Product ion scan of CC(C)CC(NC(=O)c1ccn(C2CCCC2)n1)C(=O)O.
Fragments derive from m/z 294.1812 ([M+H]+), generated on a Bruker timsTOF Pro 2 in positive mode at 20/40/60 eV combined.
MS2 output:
strong (>30%): 95.0247 163.0876 248.1765
medium (5-30%): 294.1819
weak (<5%): 86.0969
